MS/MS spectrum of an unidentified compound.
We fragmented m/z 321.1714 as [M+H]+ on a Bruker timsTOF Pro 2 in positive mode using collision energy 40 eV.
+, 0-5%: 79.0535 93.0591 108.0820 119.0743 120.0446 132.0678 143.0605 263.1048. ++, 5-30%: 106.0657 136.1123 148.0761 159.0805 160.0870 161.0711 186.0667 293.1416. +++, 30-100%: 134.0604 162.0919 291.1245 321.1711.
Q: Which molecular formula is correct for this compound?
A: C19H20N4O
Q: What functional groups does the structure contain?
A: amide, aniline nitrogen, benzene ring, imidazole
Q: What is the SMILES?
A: CCN(C)c1ccc(C(=O)Nc2cccc(-n3ccnc3)c2)cc1
Q: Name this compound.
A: 4-[ethyl(methyl)amino]-N-[3-(1H-imidazol-1-yl)phenyl]benzamide
